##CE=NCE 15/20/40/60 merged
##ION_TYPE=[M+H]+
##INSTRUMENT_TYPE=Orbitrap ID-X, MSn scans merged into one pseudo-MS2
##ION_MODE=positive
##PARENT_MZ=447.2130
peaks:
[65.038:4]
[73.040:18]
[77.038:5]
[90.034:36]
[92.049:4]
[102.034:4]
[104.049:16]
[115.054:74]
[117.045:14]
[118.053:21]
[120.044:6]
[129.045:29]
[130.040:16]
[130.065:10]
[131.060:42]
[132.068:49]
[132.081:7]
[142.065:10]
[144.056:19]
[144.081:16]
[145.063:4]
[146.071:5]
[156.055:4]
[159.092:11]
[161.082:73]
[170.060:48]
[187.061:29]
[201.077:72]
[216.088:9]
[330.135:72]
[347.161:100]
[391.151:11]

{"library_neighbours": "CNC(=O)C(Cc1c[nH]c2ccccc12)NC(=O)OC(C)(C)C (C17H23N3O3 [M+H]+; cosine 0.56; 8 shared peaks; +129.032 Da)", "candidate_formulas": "C16H36ClN4O6P (-0.8 ppm), C19H26F4N6O2 (+0.9 ppm), C24H26N6O3 (-2.1 ppm), C18H31ClN6O5 (+2.9 ppm); 85 CHNOPSFCl formulas within 5 ppm", "formula": "C24H26N6O3", "smiles": "CC(C)(C)OC(=O)NC(Cc1c[nH]c2ccccc12)C(=O)NNc1ncnc2ccccc12"}
